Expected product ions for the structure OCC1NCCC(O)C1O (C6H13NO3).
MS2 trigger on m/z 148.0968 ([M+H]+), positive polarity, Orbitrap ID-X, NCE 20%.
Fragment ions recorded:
    60.0443;2
    71.0490;6
    72.0442;4
    82.0649;4
    84.0806;5
    86.0599;24
    94.0650;4
    112.0756;26
    130.0862;47
    148.0969;100
